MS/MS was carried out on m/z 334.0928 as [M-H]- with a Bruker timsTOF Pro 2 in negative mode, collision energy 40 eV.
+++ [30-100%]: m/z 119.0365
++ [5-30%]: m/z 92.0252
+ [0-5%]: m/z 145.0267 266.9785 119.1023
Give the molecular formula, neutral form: C15H12F3N5O
Determine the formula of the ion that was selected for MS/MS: C15H11F3N5O-
Which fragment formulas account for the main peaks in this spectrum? 119.0365 C5H3N4-, 92.0252 C4H2N3-
Groups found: amide, nitrile, benzene ring, trifluoromethyl
Best-matching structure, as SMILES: N#Cc1nccnc1NCCNC(=O)c1ccc(C(F)(F)F)cc1
